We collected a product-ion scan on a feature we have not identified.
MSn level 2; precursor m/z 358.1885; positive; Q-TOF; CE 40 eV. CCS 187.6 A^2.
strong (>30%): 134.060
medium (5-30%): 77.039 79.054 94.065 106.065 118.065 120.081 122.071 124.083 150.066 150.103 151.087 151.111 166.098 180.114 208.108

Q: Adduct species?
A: [M+H]+
Q: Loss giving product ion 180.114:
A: C9H10N2O2
Q: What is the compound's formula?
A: C18H23N5O3
Q: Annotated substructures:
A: methoxy, furan
Q: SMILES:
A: n1(CCOC)nnc2c1CC(c1nc(-c3occc3C(C)C)no1)CC2
